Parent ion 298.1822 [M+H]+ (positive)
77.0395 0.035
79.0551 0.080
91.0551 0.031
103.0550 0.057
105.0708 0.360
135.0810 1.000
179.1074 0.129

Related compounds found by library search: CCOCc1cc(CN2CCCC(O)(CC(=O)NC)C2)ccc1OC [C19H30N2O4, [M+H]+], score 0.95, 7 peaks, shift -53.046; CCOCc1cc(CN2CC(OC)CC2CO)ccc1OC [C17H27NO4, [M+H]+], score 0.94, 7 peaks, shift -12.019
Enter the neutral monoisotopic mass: 297.1740
Formula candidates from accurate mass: C13H25F2NO4 (-0.8 ppm), C16H24FNO3 (+3.0 ppm), C9H27N7S2 (-6.8 ppm), C11H22F3N5O (-9.2 ppm); 18 CHNOPSFCl formulas within 10 ppm
Neutral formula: C16H24FNO3
Top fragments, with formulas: 105.0708 C5H10FO+; 103.0550 C5H8FO+; 91.0551 C4H8FO+
Proposed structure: CCOCc1cc(CN2CC(F)CC2CO)ccc1OC
Name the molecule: [(2S,4S)-1-{[3-(ethoxymethyl)-4-methoxyphenyl]methyl}-4-fluoropyrrolidin-2-yl]methanol
Instrument: Bruker timsTOF Pro 2
Collision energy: 40 eV
